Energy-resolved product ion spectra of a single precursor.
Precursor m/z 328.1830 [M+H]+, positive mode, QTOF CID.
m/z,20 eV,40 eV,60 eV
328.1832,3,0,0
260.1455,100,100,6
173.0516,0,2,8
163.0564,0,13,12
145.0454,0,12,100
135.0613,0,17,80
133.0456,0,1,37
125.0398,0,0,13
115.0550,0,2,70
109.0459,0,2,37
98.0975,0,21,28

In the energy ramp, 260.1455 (C16H19FNO+) starts as the base peak and 145.0454 (C10H6F+) ends as it.
1. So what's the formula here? C19H22FN3O
2. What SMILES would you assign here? O=C(C1CC1c1ccc(F)cc1)N1CCCCC1Cn1cccn1
